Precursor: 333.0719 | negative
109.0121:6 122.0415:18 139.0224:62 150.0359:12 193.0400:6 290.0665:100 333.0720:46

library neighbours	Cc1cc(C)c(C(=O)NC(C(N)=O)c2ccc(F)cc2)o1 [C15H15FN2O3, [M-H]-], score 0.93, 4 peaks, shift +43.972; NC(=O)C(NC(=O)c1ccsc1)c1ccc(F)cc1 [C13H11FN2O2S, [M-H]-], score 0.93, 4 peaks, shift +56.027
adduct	[M-H]-
formula	C16H15FN2O3S
smiles	NC(=O)C(NC(=O)c1cc2c(s1)CCOC2)c1ccc(F)cc1
instrument	Bruker timsTOF Pro 2
collision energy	20 eV
ccs	181.4
